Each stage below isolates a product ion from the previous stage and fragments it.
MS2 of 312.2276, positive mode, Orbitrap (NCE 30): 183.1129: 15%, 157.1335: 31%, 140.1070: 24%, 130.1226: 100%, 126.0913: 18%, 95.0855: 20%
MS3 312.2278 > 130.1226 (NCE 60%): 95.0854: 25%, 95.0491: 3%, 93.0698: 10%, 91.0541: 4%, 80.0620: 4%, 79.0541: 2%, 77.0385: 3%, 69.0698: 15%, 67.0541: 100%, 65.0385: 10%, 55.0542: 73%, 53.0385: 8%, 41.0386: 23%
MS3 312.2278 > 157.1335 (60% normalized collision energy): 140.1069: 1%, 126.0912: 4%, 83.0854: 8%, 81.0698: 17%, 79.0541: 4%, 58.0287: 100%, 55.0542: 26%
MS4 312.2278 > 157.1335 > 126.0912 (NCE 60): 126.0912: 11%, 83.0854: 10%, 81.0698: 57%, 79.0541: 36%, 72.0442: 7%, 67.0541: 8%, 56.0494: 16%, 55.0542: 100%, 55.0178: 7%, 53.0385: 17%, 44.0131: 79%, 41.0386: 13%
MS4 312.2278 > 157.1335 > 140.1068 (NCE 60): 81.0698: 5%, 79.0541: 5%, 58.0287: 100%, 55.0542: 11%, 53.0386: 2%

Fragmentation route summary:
C16H30N3O3+ -(C9H14N2O2)-> C7H16NO+
C16H30N3O3+ -(C8H13NO2)-> C8H17N2O+ -(CH5N)-> C7H12NO+
C16H30N3O3+ -(C8H13NO2)-> C8H17N2O+ -(H3N)-> C8H14NO+
1. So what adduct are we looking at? [M+H]+
2. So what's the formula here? C16H29N3O3
3. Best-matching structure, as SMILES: CNC(=O)C1CCC(NC(=O)NC2CCCCC2CO)CC1
